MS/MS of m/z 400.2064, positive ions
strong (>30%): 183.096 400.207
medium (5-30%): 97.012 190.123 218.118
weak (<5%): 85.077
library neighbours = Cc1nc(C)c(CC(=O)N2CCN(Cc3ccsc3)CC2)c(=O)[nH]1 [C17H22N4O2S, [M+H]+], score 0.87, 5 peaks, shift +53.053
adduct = [M+H]+
formula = C22H29N3O2S
rdbe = 10
smiles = CC(C)C(NC(=O)Cc1ccccc1)C(=O)N1CCN(Cc2cccs2)CC1
name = N-(3-methyl-1-oxo-1-{4-[(thiophen-2-yl)methyl]piperazin-1-yl}butan-2-yl)-2-phenylacetamide
instrument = Bruker timsTOF Pro 2
collision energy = 20 eV
ccs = 193.4
